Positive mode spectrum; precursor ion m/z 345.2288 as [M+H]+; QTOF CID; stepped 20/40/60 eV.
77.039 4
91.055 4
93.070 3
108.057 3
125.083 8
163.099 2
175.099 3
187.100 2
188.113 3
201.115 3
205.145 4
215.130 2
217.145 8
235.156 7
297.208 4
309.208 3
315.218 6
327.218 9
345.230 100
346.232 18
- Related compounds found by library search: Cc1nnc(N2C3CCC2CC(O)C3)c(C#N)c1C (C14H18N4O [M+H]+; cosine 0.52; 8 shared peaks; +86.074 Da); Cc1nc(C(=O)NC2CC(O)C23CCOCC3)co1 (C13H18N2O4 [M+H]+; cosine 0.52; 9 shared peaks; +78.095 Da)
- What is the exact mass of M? 344.2212
- Possible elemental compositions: C19H28N4O2 (+0.9 ppm), C12H25FN10O (+5.3 ppm), C15H24N10 (+8.7 ppm), C11H29FN6O5 (+9.2 ppm); 23 CHNOPSFCl formulas within 10 ppm
- Give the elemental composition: C19H28N4O2
- Write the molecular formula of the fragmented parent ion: C19H29N4O2+
- What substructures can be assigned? pyrimidine
- Top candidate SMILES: Cc1cnc(NC2CCOC2C2CC2)nc1NC1CCOC1C1CC1
